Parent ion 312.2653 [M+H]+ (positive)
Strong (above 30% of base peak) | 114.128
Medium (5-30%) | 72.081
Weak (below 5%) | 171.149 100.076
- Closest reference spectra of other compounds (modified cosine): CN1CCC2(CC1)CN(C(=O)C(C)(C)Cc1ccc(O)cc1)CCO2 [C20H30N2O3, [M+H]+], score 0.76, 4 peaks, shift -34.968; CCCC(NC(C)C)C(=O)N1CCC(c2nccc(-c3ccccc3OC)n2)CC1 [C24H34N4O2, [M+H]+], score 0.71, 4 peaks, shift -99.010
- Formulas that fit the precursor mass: C17H33N3O2 (+2.4 ppm), C10H30FN9O (+7.4 ppm), C12H31F2N7 (-9.2 ppm)
- Provide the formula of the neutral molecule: C17H33N3O2
- Formula, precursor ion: C17H34N3O2+
- Annotated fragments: 171.149 C9H19N2O+, 114.128 C7H16N+, 72.081 C4H10N+
- Can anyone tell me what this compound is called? 4,4-dimethyl-N-[(2S)-3-methyl-1-oxo-1-(pyrrolidin-1-yl)butan-2-yl]-2-(methylamino)pentanamide
- Candidate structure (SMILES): CNC(CC(C)(C)C)C(=O)NC(C(=O)N1CCCC1)C(C)C
- MS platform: Bruker timsTOF Pro 2
- Which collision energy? 40 eV
- Collision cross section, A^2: 183.1
